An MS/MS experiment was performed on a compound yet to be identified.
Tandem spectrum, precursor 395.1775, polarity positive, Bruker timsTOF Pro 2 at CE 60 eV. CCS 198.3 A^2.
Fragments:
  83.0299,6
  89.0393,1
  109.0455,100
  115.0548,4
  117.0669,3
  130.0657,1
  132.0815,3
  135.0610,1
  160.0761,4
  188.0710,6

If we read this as [M+H]+, the neutral should be 395.1775 - 1.0073 = 394.1702 Da.
Elemental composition C23H23FN2O3 (+2.4 ppm, RDBE 13), picked from 108 formulas within 10 ppm.
What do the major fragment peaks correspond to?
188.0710 C11H10NO2+, loss of C12H14FNO
160.0761 C10H10NO+, loss of C13H14FNO2
115.0548 C9H7+, loss of C14H17FN2O3
109.0455 C7H6F+, loss of C16H18N2O3; fluorobenzyl
Fragment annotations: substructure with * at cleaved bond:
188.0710 *c1[nH]c2c(OC)cccc2c(=O)c1C
160.0761 *c1[nH]c2c(*)cccc2c(=O)c1C
109.0455 *C(*)c1ccc(F)cc1
Solution: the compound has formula C23H23FN2O3 and SMILES COc1cccc2c(=O)c(C)c(C(=O)NC(c3ccc(F)cc3)C3CCC3)[nH]c12.
